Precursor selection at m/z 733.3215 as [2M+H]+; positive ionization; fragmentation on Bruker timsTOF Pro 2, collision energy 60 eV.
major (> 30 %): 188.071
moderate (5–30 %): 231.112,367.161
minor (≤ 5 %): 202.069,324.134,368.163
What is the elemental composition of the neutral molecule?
C21H22N2O4
Ring/double-bond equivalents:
12
Inferred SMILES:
COc1ccc2c(c1)OCCN(C(=O)c1ccc3c(c1)NC(=O)C3(C)C)C2
Name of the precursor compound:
6-(8-methoxy-2,3,4,5-tetrahydro-1,4-benzoxazepine-4-carbonyl)-3,3-dimethyl-2,3-dihydro-1H-indol-2-one
